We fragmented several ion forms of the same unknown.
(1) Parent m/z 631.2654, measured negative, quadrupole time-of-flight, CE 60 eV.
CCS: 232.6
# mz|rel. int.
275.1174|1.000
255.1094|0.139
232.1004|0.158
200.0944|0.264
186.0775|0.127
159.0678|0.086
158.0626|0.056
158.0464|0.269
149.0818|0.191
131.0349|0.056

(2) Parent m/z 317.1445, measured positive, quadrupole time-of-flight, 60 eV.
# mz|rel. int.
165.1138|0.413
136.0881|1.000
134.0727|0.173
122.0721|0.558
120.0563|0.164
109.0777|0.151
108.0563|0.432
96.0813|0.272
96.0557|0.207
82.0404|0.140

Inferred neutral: 316.1363 from 631.2654 as [2M-H]-; 316.1372 from 317.1445 as [M+H]+
Which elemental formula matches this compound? C11H15F3N8. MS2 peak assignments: from the [2M-H]- precursor, 275.1174 C11H12FN8-, 159.0678 C8H7N4-, 149.0818 C7H9N4-. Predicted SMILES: FC(F)(F)Cn1nnnc1CN1CCCCC1c1nc[nH]n1.
